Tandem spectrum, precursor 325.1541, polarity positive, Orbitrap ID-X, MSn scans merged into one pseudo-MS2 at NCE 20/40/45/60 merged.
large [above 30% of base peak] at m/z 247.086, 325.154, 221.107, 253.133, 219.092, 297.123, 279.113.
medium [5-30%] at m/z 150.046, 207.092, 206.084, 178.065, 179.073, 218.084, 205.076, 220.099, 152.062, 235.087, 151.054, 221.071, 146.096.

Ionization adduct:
[M+H]+
Which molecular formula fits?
C19H20N2O3
Deduced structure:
CCOC(=O)c1cnc2c(ccc3ccccc32)c1NCCOC
Annotated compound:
ethyl 4-[(2-methoxyethyl)amino]benzo[h]quinoline-3-carboxylate
